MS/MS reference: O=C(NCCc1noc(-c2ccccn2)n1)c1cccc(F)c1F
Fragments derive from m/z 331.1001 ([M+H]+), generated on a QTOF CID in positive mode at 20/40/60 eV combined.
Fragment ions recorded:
78.034:179[C5H4N+] 105.045:26 106.029:58 113.020:351[C6H3F2+] 141.015:999[C7H3F2O+] 173.083:215[C9H9N4+] 174.071:104 208.068:104[C10H8F2N3+] 209.063:26 313.090:29[C16H11F2N4O+] 331.101:217[C16H13F2N4O2+]
